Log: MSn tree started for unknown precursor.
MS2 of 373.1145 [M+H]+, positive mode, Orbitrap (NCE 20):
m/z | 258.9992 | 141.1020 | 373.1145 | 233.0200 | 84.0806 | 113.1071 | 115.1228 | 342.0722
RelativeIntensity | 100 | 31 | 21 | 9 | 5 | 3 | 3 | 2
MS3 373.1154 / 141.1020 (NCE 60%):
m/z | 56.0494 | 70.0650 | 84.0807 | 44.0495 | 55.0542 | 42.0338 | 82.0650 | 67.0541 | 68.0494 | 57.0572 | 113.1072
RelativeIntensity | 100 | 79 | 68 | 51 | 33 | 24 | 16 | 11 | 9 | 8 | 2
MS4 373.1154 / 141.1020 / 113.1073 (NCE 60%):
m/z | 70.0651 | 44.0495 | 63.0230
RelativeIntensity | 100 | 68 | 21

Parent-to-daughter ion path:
C18H21N4OS2+, minus C11H8N2S2 gives C7H13N2O+, minus CO gives C6H13N2+
Formula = C18H20N4OS2
Smiles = CNC1CCCN(C(=O)c2cc3sc(Nc4ccccc4)nc3s2)C1
